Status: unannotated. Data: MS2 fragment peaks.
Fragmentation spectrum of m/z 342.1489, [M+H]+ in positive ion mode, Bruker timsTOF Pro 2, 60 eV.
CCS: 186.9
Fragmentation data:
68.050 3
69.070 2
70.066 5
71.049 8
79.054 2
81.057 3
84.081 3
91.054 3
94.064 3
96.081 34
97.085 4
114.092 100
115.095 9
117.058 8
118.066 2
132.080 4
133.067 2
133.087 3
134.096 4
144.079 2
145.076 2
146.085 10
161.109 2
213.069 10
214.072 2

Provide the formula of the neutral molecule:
C15H23N3O4S
Write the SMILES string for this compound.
Cc1cc(S(N)(=O)=O)cc(NC(=O)CN2CCC(O)CC2)c1C
